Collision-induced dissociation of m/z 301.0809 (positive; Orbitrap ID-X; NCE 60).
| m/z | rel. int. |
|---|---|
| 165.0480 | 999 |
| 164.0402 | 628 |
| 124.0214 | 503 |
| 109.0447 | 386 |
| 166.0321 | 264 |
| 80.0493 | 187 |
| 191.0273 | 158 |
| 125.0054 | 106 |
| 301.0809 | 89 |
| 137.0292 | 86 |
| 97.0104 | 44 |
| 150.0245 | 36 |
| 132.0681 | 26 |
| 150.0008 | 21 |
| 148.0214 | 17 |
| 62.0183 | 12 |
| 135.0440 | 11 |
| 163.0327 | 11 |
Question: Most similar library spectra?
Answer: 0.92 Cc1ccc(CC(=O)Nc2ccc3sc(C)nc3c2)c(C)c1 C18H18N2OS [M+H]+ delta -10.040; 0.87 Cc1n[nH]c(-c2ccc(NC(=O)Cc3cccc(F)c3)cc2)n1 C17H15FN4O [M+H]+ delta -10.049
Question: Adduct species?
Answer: [M+H]+
Question: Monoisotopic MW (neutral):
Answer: 300.0733
Question: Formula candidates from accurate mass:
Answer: C18H17ClS (-1.1 ppm), C16H13FN2OS (+1.2 ppm), C14H15F2O3P (+3.1 ppm); 24 CHNOPSFCl formulas within 5 ppm
Question: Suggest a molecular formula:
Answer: C16H13FN2OS
Question: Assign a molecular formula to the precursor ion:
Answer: C16H14FN2OS+
Question: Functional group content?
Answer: amide, benzene ring, thiazole, aryl fluoride
Question: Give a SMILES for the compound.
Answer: Cc1nc2ccc(NC(=O)Cc3ccc(F)cc3)cc2s1
